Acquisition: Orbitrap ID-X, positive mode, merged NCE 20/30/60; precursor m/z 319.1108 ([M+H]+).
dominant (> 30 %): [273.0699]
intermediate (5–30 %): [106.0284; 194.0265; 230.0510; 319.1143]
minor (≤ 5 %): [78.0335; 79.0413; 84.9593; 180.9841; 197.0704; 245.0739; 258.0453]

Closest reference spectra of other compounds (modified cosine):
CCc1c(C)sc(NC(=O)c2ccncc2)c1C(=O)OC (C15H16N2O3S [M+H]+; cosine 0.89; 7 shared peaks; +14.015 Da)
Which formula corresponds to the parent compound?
C16H18N2O3S
PRECURSOR_FORMULA:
C16H19N2O3S+
Fragment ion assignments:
273.0699 C14H13N2O2S+, 230.0510 C12H10N2OS+, 194.0265 C9H8NO2S+, 106.0284 C6H4NO+, 79.0413 C5H5N+
Structure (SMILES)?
CCOC(=O)c1c(NC(=O)c2cccnc2)sc(C)c1CC
Substance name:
GNF-Pf-1575
